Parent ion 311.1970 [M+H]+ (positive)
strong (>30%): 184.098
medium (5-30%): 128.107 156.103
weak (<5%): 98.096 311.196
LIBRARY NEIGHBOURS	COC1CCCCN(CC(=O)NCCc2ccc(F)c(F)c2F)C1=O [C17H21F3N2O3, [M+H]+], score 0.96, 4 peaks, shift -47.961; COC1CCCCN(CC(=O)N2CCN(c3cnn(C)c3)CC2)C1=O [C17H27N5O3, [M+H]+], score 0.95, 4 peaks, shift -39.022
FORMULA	C16H26N2O4
SMILES	COC1CCCCN(CC(=O)N2CC3(CCCOC3)C2)C1=O
INSTRUMENT	Bruker timsTOF Pro 2
COLLISION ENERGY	20 eV
CCS	175.2
